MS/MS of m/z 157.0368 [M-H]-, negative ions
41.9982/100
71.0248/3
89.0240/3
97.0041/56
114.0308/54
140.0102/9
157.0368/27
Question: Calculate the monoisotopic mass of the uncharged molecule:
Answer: 158.0440
Question: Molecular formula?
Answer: C4H6N4O3
Question: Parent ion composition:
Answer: C4H5N4O3-
Question: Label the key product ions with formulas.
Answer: 140.0102 C4H2N3O3-, 114.0308 C3H4N3O2-, 97.0041 C3HN2O2-, 41.9982 CNO-
Question: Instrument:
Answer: Orbitrap ID-X
Question: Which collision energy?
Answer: NCE 15
